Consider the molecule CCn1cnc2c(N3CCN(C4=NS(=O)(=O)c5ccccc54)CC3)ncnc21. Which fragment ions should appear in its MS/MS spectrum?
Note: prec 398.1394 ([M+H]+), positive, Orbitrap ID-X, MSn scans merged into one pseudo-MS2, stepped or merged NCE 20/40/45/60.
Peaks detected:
INTENSE [above 30% of base peak]: 190.1086 [C9H12N5+]	209.0379 [C9H9N2O2S+]	398.1390 [C18H20N7O2S+]. MODERATE [5-30%]: 90.0006	119.0350 [C5H3N4+]	135.0663 [C6H7N4+]	162.0772 [C7H8N5+]	188.0930 [C9H10N5+]	216.1243 [C11H14N5+]	217.1196 [C10H13N6+]	235.0536 [C11H11N2O2S+]	355.0965 [C16H15N6O2S+]. FAINT [below 5%]: 44.0495 [C2H6N+]	94.0398	95.0490	130.0398 [C7H4N3+].
